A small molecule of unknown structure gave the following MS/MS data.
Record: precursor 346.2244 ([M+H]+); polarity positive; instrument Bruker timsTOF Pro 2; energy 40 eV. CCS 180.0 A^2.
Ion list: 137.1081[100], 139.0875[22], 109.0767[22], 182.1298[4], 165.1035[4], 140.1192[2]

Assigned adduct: [M+H]+. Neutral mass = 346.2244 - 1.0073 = 345.2171 Da.
Even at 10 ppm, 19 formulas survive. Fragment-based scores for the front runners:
C15H28FN5O3 -1.4 ppm, 100%
C18H27N5O2 +1.9 ppm, 100%
C16H32N3O3P -2.9 ppm, 100%
C17H32ClN3O2 -3.4 ppm, 100%
C15H31N5O2S -7.9 ppm, 100%
Rather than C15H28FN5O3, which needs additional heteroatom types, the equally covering C18H27N5O2 is selected (+1.9 ppm, RDBE 8).
How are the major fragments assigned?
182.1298 C9H16N3O+, loss of C9H12N2O
165.1035 C9H13N2O+, loss of C9H15N3O
139.0875 C7H11N2O+, loss of C11H17N3O
137.1081 C8H13N2+, loss of C10H15N3O2
109.0767 C6H9N2+, loss of C12H19N3O2
Proposed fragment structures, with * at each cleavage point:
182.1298 *N1CCCC(c2nnc(C)o2)C1C
165.1035 *C(=O)Cc1c(C)nn(CC)c1C
137.1081 *Cc1c(C)nn(CC)c1C
Note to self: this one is CCn1nc(C)c(CC(=O)N2CCCC(c3nnc(C)o3)C2C)c1C, C18H27N5O2.
